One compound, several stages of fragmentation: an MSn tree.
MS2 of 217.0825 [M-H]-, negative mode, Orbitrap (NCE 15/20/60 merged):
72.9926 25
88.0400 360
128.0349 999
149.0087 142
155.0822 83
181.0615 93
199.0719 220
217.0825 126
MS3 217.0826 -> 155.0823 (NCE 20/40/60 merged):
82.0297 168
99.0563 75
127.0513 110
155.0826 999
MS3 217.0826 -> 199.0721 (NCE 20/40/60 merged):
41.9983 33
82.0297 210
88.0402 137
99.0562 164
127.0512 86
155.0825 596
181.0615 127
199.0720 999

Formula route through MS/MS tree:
C8H13N2O5- -(CH2O3)-> C7H11N2O2-
C8H13N2O5- -(H2O)-> C8H11N2O4-
Identify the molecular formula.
C8H14N2O5
Compound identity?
Gamma-Glutamylalanine
Give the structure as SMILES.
C(=O)(CCC(N)C(=O)O)NC(C)C(=O)O
